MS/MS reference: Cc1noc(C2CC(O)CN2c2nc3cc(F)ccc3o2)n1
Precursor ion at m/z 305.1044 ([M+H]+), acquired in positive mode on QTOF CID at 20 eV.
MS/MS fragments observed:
S (> 30 %) at m/z 221.0727 [C11H10FN2O2+], 305.1051 [C14H14FN4O3+].
M (5–30 %) at m/z 203.0620 [C11H8FN2O+].
